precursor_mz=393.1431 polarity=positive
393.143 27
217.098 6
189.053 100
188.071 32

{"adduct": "[M+H]+", "formula": "C20H19F3N2O3", "precursor_ion": "C20H20F3N2O3+", "groups": "amide; lactam; benzene ring; trifluoromethyl", "smiles": "O=C(NCc1ccc(OCC(F)(F)F)cc1)c1cccc(N2CCCC2=O)c1", "instrument": "Bruker timsTOF Pro 2", "collision_energy": "20 eV", "ccs": "199.0"}
